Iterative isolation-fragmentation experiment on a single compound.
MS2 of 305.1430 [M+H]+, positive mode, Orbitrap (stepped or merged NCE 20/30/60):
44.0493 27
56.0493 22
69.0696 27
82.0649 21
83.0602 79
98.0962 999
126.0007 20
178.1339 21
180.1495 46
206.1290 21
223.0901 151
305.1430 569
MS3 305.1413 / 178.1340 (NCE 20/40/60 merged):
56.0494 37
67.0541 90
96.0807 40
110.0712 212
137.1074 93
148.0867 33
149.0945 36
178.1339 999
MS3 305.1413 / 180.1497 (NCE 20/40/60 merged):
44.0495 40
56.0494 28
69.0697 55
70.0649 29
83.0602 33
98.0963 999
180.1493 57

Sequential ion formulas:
C15H21N4OS+, minus C5H5NOS gives C10H16N3+
C15H21N4OS+, minus C5H3NOS gives C10H18N3+
Formula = C15H20N4OS
Smiles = Cc1nccn1CC1CCN(C(=O)Nc2cccs2)CC1
